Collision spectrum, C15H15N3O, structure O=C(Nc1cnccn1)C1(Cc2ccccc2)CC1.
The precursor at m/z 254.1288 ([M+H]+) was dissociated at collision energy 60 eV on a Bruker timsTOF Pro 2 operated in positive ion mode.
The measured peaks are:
91.0544 100 C7H7+
115.0547 29 C9H7+
116.0624 20 C9H8+
128.0627 10 C10H8+
103.0547 7 C8H7+
129.0702 6 C10H9+
77.0389 5 C6H5+
127.0550 4 C10H7+
